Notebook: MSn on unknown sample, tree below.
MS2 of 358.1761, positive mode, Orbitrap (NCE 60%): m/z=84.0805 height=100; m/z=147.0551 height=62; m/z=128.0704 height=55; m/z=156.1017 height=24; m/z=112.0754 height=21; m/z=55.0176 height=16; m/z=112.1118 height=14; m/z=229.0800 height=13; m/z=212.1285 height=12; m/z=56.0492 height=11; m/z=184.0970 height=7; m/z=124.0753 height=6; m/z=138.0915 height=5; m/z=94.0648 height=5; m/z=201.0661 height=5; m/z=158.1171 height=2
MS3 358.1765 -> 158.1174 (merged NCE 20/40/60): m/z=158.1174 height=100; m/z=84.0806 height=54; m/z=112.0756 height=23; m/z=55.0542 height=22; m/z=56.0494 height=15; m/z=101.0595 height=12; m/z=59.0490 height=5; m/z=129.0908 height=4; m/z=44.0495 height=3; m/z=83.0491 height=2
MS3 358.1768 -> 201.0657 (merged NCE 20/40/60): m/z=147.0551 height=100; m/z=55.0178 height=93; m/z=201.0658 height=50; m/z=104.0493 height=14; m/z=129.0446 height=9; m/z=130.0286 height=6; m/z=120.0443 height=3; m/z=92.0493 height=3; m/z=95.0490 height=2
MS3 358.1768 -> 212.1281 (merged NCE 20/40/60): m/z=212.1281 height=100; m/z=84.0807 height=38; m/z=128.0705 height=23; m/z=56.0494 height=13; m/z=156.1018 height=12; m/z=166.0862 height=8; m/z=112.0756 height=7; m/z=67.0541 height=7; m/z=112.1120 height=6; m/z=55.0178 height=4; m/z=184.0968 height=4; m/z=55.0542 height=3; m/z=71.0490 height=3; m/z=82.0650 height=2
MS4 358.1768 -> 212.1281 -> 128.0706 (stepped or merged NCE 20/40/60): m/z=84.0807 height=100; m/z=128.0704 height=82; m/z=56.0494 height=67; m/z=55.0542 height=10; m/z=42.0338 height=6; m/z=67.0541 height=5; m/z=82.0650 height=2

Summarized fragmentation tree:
C19H24N3O4+ -(C11H8N2O2)-> C8H16NO2+
C19H24N3O4+ -(C8H15NO2)-> C11H9N2O2+
C19H24N3O4+ -(C8H6N2O)-> C11H18NO3+ -(C5H8O)-> C6H10NO2+
1. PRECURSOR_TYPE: [M+H]+
2. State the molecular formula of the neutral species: C19H23N3O4
3. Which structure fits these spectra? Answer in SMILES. C(CC(=O)N1CCCC(C(=O)OCC)C1)n1cnc2ccccc2c1=O
